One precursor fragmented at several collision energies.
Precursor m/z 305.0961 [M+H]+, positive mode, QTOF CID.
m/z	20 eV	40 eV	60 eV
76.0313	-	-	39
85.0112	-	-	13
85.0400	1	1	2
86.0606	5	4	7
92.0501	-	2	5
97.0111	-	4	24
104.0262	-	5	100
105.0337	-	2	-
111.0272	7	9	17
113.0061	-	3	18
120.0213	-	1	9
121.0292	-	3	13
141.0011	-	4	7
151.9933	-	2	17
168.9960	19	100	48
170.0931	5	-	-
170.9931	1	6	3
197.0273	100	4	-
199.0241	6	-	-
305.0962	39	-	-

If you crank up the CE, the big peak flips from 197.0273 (C9H9O3S+) to 104.0262 (C7H4O+).
Fragments	197.0273 C9H9O3S+, 168.9960 C7H5O3S+, 151.9933 C7H4O2S+, 113.0061 C5H5OS+, 111.0272 C6H7S+, 104.0262 C7H4O+, 97.0111 C5H5S+, 76.0313 C6H4+
Formula	C15H16N2O3S
Smiles	CCS(=O)(=O)c1ccccc1C(=O)Nc1cccc(C)n1
